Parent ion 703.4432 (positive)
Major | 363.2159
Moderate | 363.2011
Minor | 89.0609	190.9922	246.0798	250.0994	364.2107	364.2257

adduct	[2M+Na]+
formula	C20H28N4O
smiles	Cn1ccnc1CC(NC(=O)N1CC(C)(C)C1(C)C)c1ccccc1
instrument	Bruker timsTOF Pro 2
collision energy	40 eV
ccs	276.4
